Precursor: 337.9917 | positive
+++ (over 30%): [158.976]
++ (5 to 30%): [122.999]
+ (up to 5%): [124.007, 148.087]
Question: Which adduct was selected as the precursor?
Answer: [M+H]+
Question: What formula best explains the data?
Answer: C14H9Cl2N3OS
Question: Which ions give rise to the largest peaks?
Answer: 158.976 C7H5Cl2+; 122.999 C7H4Cl+
Question: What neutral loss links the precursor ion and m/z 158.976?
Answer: C7H5N3OS
Question: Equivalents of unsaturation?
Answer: 11
Question: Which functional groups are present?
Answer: thioether; benzene ring; pyridine; aryl chloride
Question: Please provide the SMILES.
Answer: c1(CSc2nc(=O)n3ccccc3n2)ccc(Cl)c(Cl)c1
Question: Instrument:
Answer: Orbitrap ID-X
Question: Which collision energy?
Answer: NCE 60%
